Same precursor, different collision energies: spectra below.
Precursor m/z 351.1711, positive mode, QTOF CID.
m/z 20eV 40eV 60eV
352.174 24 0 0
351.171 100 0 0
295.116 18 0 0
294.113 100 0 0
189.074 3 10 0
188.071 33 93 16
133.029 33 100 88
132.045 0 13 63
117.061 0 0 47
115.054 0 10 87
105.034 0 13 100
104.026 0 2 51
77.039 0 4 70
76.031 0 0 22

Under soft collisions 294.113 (C18H16NO3+) leads; under hard collisions 105.034 (C7H5O+) leads.
1. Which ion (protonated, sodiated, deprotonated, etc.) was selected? [M+H]+
2. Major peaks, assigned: 294.113 C18H16NO3+; 188.071 C11H10NO2+; 133.029 C8H5O2+; 132.045 C8H6NO+; 115.054 C9H7+; 105.034 C7H5O+; 104.026 C7H4O+; 77.039 C6H5+
3. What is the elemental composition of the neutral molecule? C21H22N2O3
4. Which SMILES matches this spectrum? c12cccc(OC)c1CN(C(=O)c1cccc(C(=O)NC3CC3)c1)CC2
